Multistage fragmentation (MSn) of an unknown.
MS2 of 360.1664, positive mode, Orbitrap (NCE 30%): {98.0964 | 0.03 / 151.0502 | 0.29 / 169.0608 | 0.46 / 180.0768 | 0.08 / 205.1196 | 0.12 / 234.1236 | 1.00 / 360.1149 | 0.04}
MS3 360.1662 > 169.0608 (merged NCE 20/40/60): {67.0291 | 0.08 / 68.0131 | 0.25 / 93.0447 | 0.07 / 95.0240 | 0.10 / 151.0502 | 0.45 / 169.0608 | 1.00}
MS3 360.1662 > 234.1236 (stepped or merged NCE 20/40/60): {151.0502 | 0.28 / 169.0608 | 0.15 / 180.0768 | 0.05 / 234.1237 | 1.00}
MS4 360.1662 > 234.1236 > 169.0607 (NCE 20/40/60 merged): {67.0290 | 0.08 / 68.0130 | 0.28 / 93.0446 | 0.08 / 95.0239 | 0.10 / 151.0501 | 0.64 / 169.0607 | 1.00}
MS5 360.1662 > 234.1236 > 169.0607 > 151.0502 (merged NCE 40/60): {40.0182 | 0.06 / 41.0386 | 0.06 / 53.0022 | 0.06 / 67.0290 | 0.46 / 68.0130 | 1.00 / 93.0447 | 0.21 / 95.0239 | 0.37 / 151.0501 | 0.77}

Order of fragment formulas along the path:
C17H22N5O4+ -(C5H6N2O2)-> C12H16N3O2+
ADDUCT	[M+H]+
FORMULA	C17H21N5O4
SMILES	COc1cncc(OC2CCCN(C(=O)c3cc4n(n3)CCCO4)C2)n1
